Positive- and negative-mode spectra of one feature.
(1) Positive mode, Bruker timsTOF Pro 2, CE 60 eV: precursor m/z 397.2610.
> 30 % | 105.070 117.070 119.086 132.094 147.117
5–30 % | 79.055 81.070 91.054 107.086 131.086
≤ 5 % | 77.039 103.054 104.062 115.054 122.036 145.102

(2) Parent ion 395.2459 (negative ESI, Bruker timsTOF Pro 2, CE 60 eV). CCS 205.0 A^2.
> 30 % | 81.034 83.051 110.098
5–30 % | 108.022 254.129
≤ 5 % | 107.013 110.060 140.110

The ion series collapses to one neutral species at 396.2537 from 397.2610 as [M+H]+, 396.2532 from 395.2459 as [M-H]-.
formula: C23H32N4O2
fragments: from the [M-H]- precursor, 254.129 C15H16N3O-, 110.098 C7H12N-, 108.022 C4H2N3O-, 83.051 C5H7O-, 81.034 C5H5O-
smiles: CC(C)(C)c1ccc(Cn2nccc2NC(=O)N2CCOCC3(CCC3)C2)cc1
